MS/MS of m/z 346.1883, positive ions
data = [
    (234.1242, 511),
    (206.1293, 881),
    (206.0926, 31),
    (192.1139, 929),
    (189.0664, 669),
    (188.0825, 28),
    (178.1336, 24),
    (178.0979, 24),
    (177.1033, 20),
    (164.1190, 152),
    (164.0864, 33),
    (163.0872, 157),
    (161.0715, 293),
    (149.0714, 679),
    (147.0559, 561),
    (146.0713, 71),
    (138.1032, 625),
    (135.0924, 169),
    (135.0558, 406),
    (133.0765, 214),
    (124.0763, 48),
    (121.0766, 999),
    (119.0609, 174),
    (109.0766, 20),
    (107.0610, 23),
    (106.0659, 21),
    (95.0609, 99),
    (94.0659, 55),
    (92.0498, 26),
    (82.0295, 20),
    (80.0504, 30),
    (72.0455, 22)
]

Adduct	[M+H]+
Neutral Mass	345.1801
Candidate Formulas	C10H29ClN7O2P (+0.4 ppm), C17H23N5O3 (+2.7 ppm), C12H23F4N5O2 (+6.5 ppm), C16H27NO7 (+6.6 ppm), C12H21F2N9O (-7.8 ppm); 37 CHNOPSFCl formulas within 10 ppm
Formula	C17H23N5O3
Fragments	206.1293 C11H16N3O+, 192.1139 C10H14N3O+, 189.0664 C10H9N2O2+, 149.0714 C8H9N2O+, 121.0766 C7H9N2+
Smiles	CCN1C(=O)CCC(C(=O)N(C)Cc2ccon2)C1c1cnn(C)c1
Instrument	Bruker timsTOF Pro 2
Collision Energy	40 eV
Ccs	181.7
